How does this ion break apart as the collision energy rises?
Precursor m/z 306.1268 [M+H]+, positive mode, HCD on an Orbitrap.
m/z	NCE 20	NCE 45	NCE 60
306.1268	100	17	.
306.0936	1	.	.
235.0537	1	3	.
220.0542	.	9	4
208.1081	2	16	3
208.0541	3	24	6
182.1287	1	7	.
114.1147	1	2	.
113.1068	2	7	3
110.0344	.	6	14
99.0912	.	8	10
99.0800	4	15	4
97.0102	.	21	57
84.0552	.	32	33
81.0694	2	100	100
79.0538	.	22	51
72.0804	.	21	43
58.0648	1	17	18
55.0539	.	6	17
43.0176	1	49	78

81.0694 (C6H9+) becomes the base peak at high energy, while 306.1268 (C15H20N3O2S+) holds that role at low energy.
{"formula": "C15H19N3O2S", "smiles": "O=C(Cc1ccsc1)Nc1cnn(CC2CCCCO2)c1"}
